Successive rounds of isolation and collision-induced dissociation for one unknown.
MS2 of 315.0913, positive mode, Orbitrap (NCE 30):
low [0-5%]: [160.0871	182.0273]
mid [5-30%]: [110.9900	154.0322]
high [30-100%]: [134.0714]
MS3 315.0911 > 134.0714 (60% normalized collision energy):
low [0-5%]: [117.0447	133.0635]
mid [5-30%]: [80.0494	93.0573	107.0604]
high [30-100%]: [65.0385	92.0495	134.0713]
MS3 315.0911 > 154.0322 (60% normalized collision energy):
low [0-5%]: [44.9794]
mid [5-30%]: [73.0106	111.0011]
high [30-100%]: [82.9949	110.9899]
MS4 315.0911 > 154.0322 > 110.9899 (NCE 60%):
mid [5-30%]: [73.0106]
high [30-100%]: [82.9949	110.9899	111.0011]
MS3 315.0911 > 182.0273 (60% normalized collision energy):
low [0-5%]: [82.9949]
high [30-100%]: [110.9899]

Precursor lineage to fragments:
C15H15N4O2S+ -(C8H7NO2S)-> C7H8N3+
C15H15N4O2S+ -(C8H7N3O)-> C7H8NOS+ -(C2H5N)-> C5H3OS+
C15H15N4O2S+ -(C7H7N3)-> C8H8NO2S+
adduct: [M+H]+
formula: C15H14N4O2S
name: N-(1H-1,3-BENZODIAZOL-2-YL)-2-[(THIOPHEN-3-YL)FORMAMIDO]PROPANAMIDE
smiles: CC(NC(=O)c1ccsc1)C(=O)Nc1nc2ccccc2[nH]1
